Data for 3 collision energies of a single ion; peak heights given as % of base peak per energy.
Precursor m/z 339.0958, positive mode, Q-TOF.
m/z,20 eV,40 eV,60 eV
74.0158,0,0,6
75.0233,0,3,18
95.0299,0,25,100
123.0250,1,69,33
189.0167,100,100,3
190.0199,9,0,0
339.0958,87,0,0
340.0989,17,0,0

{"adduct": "[M+H]+", "formula": "C16H13F3N2O3", "smiles": "CC1CN(C(=O)c2ccccc2OC(F)(F)F)c2cccnc2O1"}
